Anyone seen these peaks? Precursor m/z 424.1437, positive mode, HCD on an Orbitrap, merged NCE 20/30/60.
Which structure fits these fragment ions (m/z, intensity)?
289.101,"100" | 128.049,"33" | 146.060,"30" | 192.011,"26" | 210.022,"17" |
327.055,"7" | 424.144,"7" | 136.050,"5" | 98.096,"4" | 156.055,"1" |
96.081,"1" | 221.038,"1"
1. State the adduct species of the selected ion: [M+H]+
2. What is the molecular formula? C21H21N5O3S
3. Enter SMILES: O=S(=O)(c1cccc2cccnc12)N1CCC(COc2ccc3nccn3n2)CC1
